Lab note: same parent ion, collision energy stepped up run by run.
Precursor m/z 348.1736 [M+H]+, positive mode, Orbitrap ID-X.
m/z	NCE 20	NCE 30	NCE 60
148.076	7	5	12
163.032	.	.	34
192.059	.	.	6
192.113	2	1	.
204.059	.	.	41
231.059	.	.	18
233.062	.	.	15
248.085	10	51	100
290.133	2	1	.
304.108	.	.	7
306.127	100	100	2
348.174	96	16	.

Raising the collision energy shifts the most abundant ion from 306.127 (C15H20N3O2S+) to 248.085 (C12H14N3OS+).
1. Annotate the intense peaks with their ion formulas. 306.127 C15H20N3O2S+, 248.085 C12H14N3OS+, 231.059 C12H11N2OS+, 204.059 C10H10N3S+
2. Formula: C18H25N3O2S
3. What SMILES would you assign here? CC(C)Sc1nc(N2CCOCC2)c2c(c1C#N)CC(C)(C)OC2
